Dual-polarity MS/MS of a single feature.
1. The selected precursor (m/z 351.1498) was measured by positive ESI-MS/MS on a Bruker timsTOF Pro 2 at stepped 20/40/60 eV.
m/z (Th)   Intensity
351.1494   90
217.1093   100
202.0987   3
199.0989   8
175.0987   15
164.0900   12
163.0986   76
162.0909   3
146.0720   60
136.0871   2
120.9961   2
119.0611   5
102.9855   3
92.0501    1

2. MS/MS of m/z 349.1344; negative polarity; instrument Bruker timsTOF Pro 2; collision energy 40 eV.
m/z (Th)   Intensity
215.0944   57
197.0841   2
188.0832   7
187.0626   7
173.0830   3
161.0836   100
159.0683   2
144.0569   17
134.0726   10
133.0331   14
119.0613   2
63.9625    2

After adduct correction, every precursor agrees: 350.1425 from 351.1498 as [M+H]+, 350.1417 from 349.1344 as [M-H]-.
What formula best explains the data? C16H22N4O3S. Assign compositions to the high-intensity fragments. from the [M-H]- precursor, 215.0944 C11H11N4O-, 161.0836 C8H9N4-, 144.0569 C8H6N3-, 134.0726 C7H8N3-, 133.0331 C5H9O2S-. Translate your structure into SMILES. Cc1[nH]c2ncnc(NC(=O)CCS(=O)(=O)C3CCCC3)c2c1C.
